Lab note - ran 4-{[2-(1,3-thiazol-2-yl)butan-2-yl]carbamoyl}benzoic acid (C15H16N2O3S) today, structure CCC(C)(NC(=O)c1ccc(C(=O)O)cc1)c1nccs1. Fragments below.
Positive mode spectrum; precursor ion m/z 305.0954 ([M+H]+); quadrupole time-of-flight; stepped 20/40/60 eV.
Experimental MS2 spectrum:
m/z	Abundance	annotation
140.0538	100	C7H10NS+
98.0068	13
125.0301	10	C6H7NS+
99.0143	7
124.0223	3	C6H6NS+
149.0250	3
112.0223	3	C5H6NS+
305.0957	3	C15H17N2O3S+
